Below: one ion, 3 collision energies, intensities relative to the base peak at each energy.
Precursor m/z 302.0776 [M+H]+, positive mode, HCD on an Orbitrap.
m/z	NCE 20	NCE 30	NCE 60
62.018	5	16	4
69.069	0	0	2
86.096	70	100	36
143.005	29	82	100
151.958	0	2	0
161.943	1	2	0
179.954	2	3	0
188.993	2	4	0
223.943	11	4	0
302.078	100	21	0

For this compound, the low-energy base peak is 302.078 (C14H18ClFNOS+) and the high-energy base peak is 143.005 (C7H5ClF+).
FORMULA: C14H17ClFNOS
SMILES: O=C(CSCc1c(F)cccc1Cl)N1CCCCC1
